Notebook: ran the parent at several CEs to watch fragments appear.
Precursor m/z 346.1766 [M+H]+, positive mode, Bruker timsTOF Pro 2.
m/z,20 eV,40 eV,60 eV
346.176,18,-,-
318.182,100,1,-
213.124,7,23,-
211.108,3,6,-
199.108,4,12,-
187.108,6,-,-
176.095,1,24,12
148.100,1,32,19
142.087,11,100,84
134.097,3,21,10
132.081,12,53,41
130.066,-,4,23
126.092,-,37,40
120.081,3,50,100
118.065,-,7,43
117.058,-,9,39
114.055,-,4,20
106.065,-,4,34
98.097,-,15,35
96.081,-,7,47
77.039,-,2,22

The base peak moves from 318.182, C17H24N3O3+, at the lowest energy to 120.081, C8H10N+, at the highest.
1. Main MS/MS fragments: 318.182 C17H24N3O3+; 213.124 C10H17N2O3+; 199.108 C9H15N2O3+; 176.095 C10H12N2O+; 148.100 C9H12N2+; 142.087 C7H12NO2+; 134.097 C9H12N+; 132.081 C9H10N+
2. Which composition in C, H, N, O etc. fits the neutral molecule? C18H23N3O4
3. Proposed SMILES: O=C(O)CN1CCCCC(N2CCN(c3ccccc3)C(=O)C2)C1=O
